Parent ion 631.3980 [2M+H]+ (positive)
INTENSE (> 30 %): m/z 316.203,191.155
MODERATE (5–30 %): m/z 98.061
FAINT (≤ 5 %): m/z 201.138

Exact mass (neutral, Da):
315.1947
From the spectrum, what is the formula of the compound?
C18H25N3O2
Note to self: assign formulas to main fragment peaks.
316.203 C18H26N3O2+; 191.155 C12H19N2+; 98.061 C5H8NO+
Can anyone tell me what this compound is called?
(2R)-N-[2-methyl-5-(piperidin-1-yl)phenyl]-6-oxopiperidine-2-carboxamide
Inferred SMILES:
Cc1ccc(N2CCCCC2)cc1NC(=O)C1CCCC(=O)N1
Instrument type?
Bruker timsTOF Pro 2
CE:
60 eV
Collision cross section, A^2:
239.4
